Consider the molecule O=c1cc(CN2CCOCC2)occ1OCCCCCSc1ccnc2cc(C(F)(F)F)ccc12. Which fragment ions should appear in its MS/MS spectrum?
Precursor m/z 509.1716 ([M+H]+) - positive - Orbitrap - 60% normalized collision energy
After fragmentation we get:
69.0696 100
230.0249 62
86.0597 45
242.0250 43
212.0920 43
184.0969 31
100.0754 29
126.0911 23
124.0755 20
156.1018 18
125.0231 14
111.0676 14
88.0754 13
166.0864 10
98.0598 9
99.0438 9
127.0387 8
140.0704 8
113.0231 8
97.0281 8
